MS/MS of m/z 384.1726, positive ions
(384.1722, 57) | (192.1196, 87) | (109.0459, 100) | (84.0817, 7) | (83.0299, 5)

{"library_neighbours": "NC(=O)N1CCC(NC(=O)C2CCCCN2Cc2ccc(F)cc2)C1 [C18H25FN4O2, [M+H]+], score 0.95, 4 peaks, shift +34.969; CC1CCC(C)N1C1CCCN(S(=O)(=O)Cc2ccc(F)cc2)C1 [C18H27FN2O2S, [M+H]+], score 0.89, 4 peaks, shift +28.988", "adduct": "[M+H]+", "candidate_formulas": "C16H25F4N3OS (-0.3 ppm), C21H22FN3O3 (+2.1 ppm), C20H27ClFNO3 (-2.7 ppm), C16H20F3N7O (-7.4 ppm), C11H26ClN9O2S (+9.0 ppm); 81 CHNOPSFCl formulas within 10 ppm", "formula": "C21H22FN3O3", "fragments": "192.1196 C12H15FN+; 109.0459 C7H6F+; 84.0817 C5H10N+", "smiles": "O=C1COc2c(cccc2NC(=O)C2CCCCN2Cc2ccc(F)cc2)N1", "instrument": "Bruker timsTOF Pro 2", "collision_energy": "20/40/60 eV combined", "ccs": "197.3"}
